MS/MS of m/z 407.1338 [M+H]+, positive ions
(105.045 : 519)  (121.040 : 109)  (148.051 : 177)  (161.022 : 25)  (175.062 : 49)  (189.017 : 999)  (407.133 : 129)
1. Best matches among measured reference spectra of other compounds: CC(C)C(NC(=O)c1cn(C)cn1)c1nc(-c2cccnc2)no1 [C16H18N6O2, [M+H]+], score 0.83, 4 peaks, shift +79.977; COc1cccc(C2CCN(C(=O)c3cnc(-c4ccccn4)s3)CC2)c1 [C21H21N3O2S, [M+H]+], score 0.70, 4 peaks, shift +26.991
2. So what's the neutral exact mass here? 406.1253
3. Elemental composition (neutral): C19H17F3N4O3
4. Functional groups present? amide, benzene ring, pyridine, trifluoromethyl
5. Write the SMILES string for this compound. CC(C)C(NC(=O)c1ccc(OC(F)(F)F)cc1)c1nc(-c2ccncc2)no1
6. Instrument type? Bruker timsTOF Pro 2
7. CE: 40 eV
8. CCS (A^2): 207.7
